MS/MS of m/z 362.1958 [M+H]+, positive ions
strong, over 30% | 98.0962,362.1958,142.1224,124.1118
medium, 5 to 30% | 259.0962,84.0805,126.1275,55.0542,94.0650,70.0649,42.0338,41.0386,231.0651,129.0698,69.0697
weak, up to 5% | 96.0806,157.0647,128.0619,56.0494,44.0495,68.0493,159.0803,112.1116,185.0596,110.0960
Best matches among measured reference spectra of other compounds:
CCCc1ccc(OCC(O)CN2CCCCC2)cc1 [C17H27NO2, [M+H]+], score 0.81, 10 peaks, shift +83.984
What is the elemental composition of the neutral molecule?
C20H27NO5
What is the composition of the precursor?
C20H28NO5+
Annotated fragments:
259.0962 C15H15O4+, 142.1224 C8H16NO+, 124.1118 C8H14N+, 98.0962 C6H12N+, 84.0805 C5H10N+
Diagnostic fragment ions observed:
84.0805 = tetrahydropyridinium (piperidine type)
functional_groups:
ester, alcohol, tertiary amine, benzene ring, piperidine, furan
Output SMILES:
CCOC(=O)c1oc2cccc(OCC(O)CN3CCCCC3)c2c1C
MS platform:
Orbitrap ID-X, MSn scans merged into one pseudo-MS2
Energy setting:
merged NCE 20/40/45/60
